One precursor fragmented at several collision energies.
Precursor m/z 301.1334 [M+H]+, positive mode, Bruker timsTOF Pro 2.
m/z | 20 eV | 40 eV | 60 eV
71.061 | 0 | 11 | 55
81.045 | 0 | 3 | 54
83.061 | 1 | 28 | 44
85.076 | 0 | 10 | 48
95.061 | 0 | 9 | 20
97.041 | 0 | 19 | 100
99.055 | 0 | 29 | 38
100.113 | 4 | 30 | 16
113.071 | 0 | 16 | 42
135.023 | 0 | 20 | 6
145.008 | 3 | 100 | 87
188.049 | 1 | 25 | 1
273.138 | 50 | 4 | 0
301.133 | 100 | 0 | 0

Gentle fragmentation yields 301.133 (C12H21N4O3S+) as the main ion, while stronger fragmentation makes 97.041 (C4H5N2O+) the main ion.
Question: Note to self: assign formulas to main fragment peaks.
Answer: 273.138 C11H21N4O2S+; 188.049 C6H10N3O2S+; 145.008 C4H5N2O2S+; 113.071 C5H9N2O+; 100.113 C6H14N+; 99.055 C4H7N2O+; 97.041 C4H5N2O+; 95.061 C5H7N2+
Question: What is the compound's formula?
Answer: C12H20N4O3S
Question: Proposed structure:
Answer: CC(C)CN1CCN(S(=O)(=O)c2ccnn2C)CC1=O
Question: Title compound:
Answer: 4-[(1-methyl-1H-pyrazol-5-yl)sulfonyl]-1-(2-methylpropyl)piperazin-2-one
